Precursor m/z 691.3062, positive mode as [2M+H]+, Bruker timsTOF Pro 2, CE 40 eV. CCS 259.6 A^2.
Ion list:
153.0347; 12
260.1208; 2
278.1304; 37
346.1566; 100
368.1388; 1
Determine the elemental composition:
C18H20FN3O3
Assign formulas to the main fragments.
346.1566 C18H21FN3O3+, 278.1304 C14H17FN3O2+, 153.0347 C8H6FO2+
Name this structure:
3-(5-cyclopropyl-1,2,4-oxadiazol-3-yl)-1-(2-fluoro-3-methoxybenzoyl)piperidine
Top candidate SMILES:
c1cc(OC)c(F)c(C(=O)N2CCCC(c3noc(C4CC4)n3)C2)c1
